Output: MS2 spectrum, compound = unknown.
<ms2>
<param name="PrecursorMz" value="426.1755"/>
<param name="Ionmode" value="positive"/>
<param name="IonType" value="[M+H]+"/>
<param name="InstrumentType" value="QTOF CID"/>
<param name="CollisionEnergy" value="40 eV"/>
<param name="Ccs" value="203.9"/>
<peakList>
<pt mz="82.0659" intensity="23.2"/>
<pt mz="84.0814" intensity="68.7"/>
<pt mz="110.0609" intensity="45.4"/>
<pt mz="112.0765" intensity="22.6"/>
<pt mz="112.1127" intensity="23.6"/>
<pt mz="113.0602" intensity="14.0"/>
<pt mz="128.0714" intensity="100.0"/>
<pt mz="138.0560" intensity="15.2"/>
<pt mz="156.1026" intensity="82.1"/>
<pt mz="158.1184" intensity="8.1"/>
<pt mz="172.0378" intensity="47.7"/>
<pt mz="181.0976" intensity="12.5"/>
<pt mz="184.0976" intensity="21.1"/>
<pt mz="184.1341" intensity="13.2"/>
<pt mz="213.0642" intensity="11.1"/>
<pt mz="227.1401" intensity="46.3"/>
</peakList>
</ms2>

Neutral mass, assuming [M+H]+: 426.1755 - 1.0073 = 425.1682 Da.
Mass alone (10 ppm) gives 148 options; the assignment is C19H22F3N5O3, error +1.8 ppm, RDBE 10.
Formulas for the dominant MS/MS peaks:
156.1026 C8H14NO2+, loss of C11H9F3N4O
128.0714 C6H10NO2+, loss of C13H13F3N4O
112.1127 C7H14N+, loss of C12H9F3N4O3
84.0814 C5H10N+, loss of C14H13F3N4O3; tetrahydropyridinium (piperidine type)
82.0659 C5H8N+, loss of C14H15F3N4O3
Assigned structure CCOC(=O)C1CCN(C(=O)C(C)n2nnc(-c3cccc(C(F)(F)F)c3)n2)CC1; molecular formula C19H22F3N5O3.
